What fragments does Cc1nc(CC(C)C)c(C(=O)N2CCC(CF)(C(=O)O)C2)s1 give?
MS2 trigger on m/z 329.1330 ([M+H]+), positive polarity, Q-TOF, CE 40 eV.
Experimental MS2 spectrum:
329.133, 100 <C15H22FN2O3S+> | 182.064, 67 <C9H12NOS+> | 113.030, 31 <C5H7NS+> | 113.042, 25 | 154.069, 23 <C8H12NS+> | 79.054, 21 | 164.053, 21 | 146.061, 16 <C6H9FNO2+>
CCS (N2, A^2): 176.3
